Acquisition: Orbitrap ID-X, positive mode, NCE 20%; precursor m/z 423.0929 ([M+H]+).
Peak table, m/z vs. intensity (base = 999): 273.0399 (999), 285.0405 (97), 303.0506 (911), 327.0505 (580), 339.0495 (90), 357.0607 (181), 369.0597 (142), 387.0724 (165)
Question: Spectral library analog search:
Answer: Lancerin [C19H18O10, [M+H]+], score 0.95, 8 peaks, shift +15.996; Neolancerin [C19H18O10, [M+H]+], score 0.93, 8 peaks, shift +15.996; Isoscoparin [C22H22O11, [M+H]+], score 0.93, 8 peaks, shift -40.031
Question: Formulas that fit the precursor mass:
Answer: C12H17F2N8O3PS (+1.5 ppm), C15H14F4N4O6 (+1.6 ppm), C19H18O11 (+1.7 ppm), C15H23ClF4N2OS2 (-4.8 ppm); 144 CHNOPSFCl formulas within 5 ppm
Question: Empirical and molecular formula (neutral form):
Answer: C19H18O11
Question: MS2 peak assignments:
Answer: 387.0724 C19H15O9+; 357.0607 C18H13O8+; 327.0505 C17H11O7+; 303.0506 C15H11O7+; 273.0399 C14H9O6+
Question: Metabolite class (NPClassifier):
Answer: Shikimates and Phenylpropanoids / Xanthones / Plant xanthones
Question: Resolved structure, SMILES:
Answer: O=c1c2cc(O)c(O)cc2oc2cc(O)c(C3OC(CO)C(O)C(O)C3O)c(O)c12
Question: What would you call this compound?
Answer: Mangiferin
